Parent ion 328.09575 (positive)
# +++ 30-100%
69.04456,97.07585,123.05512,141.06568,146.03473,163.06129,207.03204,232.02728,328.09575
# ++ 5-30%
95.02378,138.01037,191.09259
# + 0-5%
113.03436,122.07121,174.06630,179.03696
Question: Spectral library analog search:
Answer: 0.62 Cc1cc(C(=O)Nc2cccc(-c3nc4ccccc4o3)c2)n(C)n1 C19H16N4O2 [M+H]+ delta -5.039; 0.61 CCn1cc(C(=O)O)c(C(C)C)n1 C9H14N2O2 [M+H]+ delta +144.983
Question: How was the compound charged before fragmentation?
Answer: [M+H]+
Question: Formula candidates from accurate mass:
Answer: C16H14ClN5O (-0.7 ppm), C8H18ClN7O3S (+1.3 ppm), C12H23FNO2PS2 (-2.2 ppm), C12H20F2NO3PS (+4.6 ppm), C10H18FN3O6S (-4.8 ppm); 33 CHNOPSFCl formulas within 5 ppm
Question: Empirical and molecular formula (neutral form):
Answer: C16H14ClN5O
Question: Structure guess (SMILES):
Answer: CCn1ccc(C(=O)Nc2cnc(-c3cccc(Cl)c3)nc2)n1
Question: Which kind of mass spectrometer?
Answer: Orbitrap ID-X
Question: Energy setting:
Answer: 45% (normalized)
